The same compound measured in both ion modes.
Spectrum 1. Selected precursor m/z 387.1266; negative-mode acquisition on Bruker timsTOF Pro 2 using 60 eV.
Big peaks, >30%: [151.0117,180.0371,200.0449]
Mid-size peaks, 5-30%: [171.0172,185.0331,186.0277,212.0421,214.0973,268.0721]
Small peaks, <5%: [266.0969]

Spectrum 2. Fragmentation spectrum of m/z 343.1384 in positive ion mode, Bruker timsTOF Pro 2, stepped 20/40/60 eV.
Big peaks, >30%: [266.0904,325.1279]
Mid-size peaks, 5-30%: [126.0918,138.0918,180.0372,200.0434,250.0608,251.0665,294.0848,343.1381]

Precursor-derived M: 342.1284 from 387.1266 as [M+HCOO]-; 342.1311 from 343.1384 as [M+H]+.
1. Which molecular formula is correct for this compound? C15H17F3N4O2
2. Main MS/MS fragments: from the [M+H]+ precursor, 325.1279 C15H16F3N4O+; 266.0904 C13H11F3N3+; 200.0434 C8H5F3N3+; 138.0918 C8H12NO+; 126.0918 C7H12NO+
3. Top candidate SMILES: CNC(=O)CC1(O)CCCN(c2nc(C(F)(F)F)ccc2C#N)C1
